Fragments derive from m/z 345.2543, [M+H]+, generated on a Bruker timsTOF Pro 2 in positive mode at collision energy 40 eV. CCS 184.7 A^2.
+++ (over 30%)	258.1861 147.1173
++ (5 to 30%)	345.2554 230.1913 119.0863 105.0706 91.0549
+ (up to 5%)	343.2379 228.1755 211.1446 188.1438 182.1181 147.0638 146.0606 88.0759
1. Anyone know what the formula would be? C21H32N2O2
2. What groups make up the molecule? amide; tertiary amine; benzene ring; piperidine; morpholine
3. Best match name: 4-(1-{2-[4-(propan-2-yl)phenyl]ethyl}piperidine-4-carbonyl)morpholine
4. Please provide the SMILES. CC(C)c1ccc(CCN2CCC(C(=O)N3CCOCC3)CC2)cc1
